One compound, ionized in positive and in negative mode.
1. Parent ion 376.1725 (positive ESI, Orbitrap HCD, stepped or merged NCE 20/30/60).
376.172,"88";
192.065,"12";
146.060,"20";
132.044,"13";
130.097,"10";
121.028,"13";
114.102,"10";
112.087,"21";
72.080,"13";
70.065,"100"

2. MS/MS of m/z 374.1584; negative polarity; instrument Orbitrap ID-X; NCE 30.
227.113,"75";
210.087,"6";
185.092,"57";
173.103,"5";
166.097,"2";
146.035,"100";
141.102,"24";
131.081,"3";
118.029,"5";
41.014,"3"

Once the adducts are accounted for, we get 375.1652 from 376.1725 as [M+H]+; 375.1657 from 374.1584 as [M-H]-.
formula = C16H21N7O4
fragments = from the [M+H]+ precursor, 130.097 C5H12N3O+, 114.102 C5H12N3+, 112.087 C5H10N3+, 72.080 C4H10N+, 70.065 C4H8N+
smiles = NC(N)=NCCCC(NC(=O)CCn1nnc2ccccc2c1=O)C(=O)O
